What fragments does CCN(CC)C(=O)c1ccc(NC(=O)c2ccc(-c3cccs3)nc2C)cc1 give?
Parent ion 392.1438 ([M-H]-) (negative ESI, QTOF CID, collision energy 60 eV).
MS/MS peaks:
[320.0839 [4] 292.0711 [3] 191.1194 [2] [C11H15N2O-] 174.0385 [100] [C10H8NS-] 173.0339 [3] 147.0588 [7] 147.0552 [4] 118.0288 [7] [C7H4NO-] 116.0517 [3] 90.0330 [6] [C6H4N-] 82.9964 [53] [C4H3S-]]
Collision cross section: 209.7
